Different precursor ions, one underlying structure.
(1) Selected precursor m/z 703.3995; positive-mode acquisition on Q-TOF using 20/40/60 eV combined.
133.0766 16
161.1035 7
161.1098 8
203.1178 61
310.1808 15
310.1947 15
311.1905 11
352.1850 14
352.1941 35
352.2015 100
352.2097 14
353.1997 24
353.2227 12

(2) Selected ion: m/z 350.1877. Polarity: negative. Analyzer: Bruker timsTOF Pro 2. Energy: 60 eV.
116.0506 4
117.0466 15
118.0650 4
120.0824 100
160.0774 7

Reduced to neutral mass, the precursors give 351.1961 from 703.3995 as [2M+H]+, 351.1950 from 350.1877 as [M-H]-.
Q: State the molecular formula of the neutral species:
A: C21H25N3O2
Q: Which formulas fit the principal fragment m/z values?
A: from the [2M+H]+ precursor, 352.2015 C21H26N3O2+, 203.1178 C12H15N2O+, 133.0766 C8H9N2+
Q: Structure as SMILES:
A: CC(=O)N1CCCN(CC(=O)Nc2ccc(C)c(C)c2)c2ccccc21
